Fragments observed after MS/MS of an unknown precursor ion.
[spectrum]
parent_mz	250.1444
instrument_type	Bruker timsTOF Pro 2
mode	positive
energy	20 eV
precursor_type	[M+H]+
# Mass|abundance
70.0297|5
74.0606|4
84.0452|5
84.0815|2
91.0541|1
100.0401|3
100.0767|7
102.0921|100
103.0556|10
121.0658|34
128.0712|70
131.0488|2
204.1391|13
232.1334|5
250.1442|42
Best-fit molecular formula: C14H19NO3. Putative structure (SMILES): O=C(C(O)Cc1ccccc1)N1CCCOCC1.
